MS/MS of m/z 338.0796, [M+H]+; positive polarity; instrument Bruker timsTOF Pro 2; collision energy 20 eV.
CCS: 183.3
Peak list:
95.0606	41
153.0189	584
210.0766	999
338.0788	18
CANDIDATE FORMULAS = C16H16ClNO5 (+1.8 ppm), C9H18F2NO8P (-4.4 ppm), C16H17FNO2PS (+6.4 ppm); 91 CHNOPSFCl formulas within 10 ppm
FORMULA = C16H16ClNO5
PRECURSOR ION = C16H17ClNO5+
SMILES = Cc1cc(C(=O)O)oc1C(=O)NCC(C)Oc1cccc(Cl)c1
